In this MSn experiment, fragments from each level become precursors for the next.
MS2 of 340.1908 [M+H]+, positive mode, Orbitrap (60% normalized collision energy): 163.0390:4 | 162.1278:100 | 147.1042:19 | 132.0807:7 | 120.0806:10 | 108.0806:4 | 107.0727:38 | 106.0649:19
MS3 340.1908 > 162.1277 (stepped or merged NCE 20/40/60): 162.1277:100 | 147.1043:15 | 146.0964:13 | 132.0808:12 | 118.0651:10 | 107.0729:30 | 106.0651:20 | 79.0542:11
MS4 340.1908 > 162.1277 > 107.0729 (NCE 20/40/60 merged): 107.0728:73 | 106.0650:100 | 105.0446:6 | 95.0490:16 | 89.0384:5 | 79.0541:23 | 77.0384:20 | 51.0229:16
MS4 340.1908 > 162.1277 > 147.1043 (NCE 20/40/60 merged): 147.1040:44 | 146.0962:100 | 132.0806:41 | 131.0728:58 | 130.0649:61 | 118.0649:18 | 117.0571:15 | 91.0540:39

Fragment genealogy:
C21H26NO3+ -(C10H10O3)-> C11H16N+ -(C4H7)-> C7H9N+
C21H26NO3+ -(C10H10O3)-> C11H16N+ -(CH3)-> C10H13N+
Q: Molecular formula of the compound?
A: C21H25NO3
Q: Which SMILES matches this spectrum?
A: c1cc(C)ccc1NC(CC(=O)c1ccc(C(=O)OC)cc1)C(C)C
